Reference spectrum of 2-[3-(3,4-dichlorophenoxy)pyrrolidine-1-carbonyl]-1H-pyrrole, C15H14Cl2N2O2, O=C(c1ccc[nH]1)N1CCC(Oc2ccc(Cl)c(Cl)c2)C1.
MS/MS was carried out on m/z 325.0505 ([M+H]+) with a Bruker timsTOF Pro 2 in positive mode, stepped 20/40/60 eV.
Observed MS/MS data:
tall: m/z 94.0290,232.0293,325.0510,70.0650
medium: m/z 158.9766,258.0087,186.9713
Collision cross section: 175.5
